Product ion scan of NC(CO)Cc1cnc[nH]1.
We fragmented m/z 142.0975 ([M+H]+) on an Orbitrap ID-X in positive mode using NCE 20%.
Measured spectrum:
Mz:44.0495, int:9 | Mz:60.0443, int:3 | Mz:81.0446, int:68 | Mz:83.0602, int:9 | Mz:95.0603, int:21 | Mz:107.0603, int:5 | Mz:124.0869, int:100 | Mz:125.0709, int:18 | Mz:142.0976, int:39
